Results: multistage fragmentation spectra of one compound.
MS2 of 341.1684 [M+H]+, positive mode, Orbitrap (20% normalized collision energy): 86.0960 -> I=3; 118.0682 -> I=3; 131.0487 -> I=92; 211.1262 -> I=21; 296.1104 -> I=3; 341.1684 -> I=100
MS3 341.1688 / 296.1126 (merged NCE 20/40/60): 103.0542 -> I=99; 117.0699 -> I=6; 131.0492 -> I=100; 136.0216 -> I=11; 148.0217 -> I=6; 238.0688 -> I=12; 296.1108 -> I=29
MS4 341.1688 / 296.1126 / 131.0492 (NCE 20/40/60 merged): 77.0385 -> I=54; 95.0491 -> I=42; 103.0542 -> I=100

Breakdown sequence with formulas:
C20H25N2OS+, minus C2H7N gives C18H18NOS+, minus C9H11NS gives C9H7O+
- MolecularFormula: C20H24N2OS
- Compound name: Cinanserin
- Give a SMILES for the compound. O=C(C=Cc1ccccc1)Nc1ccccc1SCCCN(C)C
